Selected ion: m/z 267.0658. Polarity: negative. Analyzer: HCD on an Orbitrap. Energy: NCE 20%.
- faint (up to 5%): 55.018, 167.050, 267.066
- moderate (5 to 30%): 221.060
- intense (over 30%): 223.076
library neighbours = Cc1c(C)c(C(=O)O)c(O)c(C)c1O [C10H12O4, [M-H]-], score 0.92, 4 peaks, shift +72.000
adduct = [M-H]-
neutral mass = 268.0736
candidate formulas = C11H13ClN4O2 (+1.4 ppm), C16H12O4 (-1.8 ppm), C8H14ClFN4O3 (-2.9 ppm), C11H21ClOS2 (+3.1 ppm), C9H14F6S (+3.9 ppm); 18 CHNOPSFCl formulas within 5 ppm
formula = C16H12O4
fragments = 223.076 C15H11O2-, 221.060 C15H9O2-, 167.050 C12H7O-
class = Dibenzofurans
smiles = O=C(O)CCC(=O)c1ccc2oc3ccccc3c2c1
name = Furobufen
